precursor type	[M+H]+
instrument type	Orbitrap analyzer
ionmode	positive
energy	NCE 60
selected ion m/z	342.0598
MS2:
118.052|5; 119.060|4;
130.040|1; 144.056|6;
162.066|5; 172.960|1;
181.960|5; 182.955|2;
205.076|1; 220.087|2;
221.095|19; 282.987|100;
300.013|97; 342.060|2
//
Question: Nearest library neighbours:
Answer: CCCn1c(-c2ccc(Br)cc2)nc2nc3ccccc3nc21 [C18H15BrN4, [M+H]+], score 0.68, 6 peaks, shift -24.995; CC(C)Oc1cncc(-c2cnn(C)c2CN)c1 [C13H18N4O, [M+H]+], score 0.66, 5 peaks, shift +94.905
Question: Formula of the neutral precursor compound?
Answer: C17H16BrN3
Question: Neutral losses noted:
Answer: C3H6 (propene) to 300.013
Question: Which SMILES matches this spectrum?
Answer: CC(C)Nc1nc(-c2ccc(Br)cc2)nc2ccccc12
